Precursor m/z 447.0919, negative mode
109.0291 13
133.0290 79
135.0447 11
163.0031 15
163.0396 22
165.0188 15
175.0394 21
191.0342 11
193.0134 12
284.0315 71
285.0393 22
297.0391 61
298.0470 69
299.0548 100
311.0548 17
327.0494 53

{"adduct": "[M-H]-", "formula": "C21H20O11", "fragments": "299.0548 C16H11O6-, 284.0315 C15H8O6-, 133.0290 C8H5O2-", "class": "Phenylpropanoids and polyketides > Flavonoids > Flavonoid glycosides", "np_class": "Shikimates and Phenylpropanoids > Flavonoids > Flavones", "name": "Orientin", "smiles": "O=c1cc(-c2ccc(O)c(O)c2)oc2c(C3OC(CO)C(O)C(O)C3O)c(O)cc(O)c12", "instrument": "Orbitrap ID-X", "collision_energy": "60% (normalized)"}
